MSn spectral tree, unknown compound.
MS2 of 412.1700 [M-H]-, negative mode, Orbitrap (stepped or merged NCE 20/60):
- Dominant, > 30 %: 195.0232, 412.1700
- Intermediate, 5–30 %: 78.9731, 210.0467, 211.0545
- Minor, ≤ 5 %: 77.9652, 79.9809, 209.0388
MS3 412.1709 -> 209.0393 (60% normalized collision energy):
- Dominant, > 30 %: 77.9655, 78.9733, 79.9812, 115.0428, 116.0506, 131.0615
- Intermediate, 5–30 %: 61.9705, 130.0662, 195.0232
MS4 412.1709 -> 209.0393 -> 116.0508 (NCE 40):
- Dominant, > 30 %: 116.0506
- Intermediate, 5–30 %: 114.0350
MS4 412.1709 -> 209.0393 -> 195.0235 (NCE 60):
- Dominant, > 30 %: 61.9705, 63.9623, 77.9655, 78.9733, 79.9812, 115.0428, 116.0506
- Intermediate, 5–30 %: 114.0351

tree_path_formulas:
C22H26N3O3S- -(C13H17NO)-> C9H9N2O2S- -(CH3NO2S)-> C8H6N-
C22H26N3O3S- -(C13H17NO)-> C9H9N2O2S- -(CH2)-> C8H7N2O2S-
Question: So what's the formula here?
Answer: C22H27N3O3S
Question: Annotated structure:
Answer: Cc1cc(C)c2c(c1)N(CC(=O)N1c3ccc(S(N)(=O)=O)cc3CC1C)CCC2
